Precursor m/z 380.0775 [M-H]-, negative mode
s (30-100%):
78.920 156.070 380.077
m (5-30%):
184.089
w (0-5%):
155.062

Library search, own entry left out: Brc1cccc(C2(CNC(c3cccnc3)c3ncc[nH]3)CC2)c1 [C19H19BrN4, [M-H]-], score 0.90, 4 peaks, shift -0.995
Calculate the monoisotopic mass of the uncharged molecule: 381.0841
Formula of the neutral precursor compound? C20H20BrN3
What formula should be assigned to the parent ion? C20H19BrN3-
What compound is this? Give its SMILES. Brc1cccc(C2(CNC(c3ccccc3)c3ncc[nH]3)CC2)c1
Instrument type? Bruker timsTOF Pro 2
Collision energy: stepped 20/40/60 eV
CCS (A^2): 188.9
